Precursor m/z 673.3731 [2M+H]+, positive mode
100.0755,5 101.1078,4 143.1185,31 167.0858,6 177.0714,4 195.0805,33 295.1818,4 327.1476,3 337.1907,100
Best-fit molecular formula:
C21H24N2O2
Identify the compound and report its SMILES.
c12ccccc1cc(C1CC1C(=O)N1CCCN(C(C)=O)CC1)cc2
Identified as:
1-{4-[2-(naphthalen-2-yl)cyclopropanecarbonyl]-1,4-diazepan-1-yl}ethan-1-one
Instrument:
Bruker timsTOF Pro 2
Collision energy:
stepped 20/40/60 eV
CCS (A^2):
249.5
